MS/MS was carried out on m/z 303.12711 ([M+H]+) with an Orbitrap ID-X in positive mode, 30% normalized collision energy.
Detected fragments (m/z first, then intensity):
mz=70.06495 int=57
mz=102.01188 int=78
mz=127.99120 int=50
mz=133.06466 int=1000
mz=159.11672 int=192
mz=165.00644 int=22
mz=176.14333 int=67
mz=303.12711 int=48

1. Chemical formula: C15H18N4OS
2. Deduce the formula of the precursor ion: C15H19N4OS+
3. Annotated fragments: 176.14333 C12H18N+; 159.11672 C12H15+; 102.01188 C2H4N3S+
4. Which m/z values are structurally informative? 70.06495 = pyrrolinium (proline/pyrrolidine immonium)
5. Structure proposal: Cc1ccc(C)c(C2CCCN2C(=O)Nc2cnns2)c1
